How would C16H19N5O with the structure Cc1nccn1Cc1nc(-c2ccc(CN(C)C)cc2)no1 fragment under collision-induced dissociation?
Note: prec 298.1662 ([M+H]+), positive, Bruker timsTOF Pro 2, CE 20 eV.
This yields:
+++ (>30%) at m/z 95.0609,298.1667,225.1140.
++ (5-30%) at m/z 253.1095.
+ (<5%) at m/z 123.0554.
Collision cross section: 184.9
